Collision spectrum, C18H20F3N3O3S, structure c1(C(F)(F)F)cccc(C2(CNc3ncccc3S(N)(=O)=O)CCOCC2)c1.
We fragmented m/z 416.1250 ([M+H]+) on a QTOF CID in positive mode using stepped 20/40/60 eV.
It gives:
#m/z|rel. int.
93.0454|55
157.0074|46
159.0429|443
165.0518|38
173.0619|53
174.0338|84
177.0517|61
179.0675|29
185.0587|56
197.0581|52
199.0739|97
211.0733|34
213.0894|53
241.0842|86
399.0991|43
416.1265|1000
Collision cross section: 185.8
